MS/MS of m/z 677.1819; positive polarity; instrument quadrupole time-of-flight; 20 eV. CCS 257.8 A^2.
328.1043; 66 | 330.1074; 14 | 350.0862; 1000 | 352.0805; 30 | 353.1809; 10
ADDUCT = [2M+Na]+
FORMULA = C15H21NO3S2
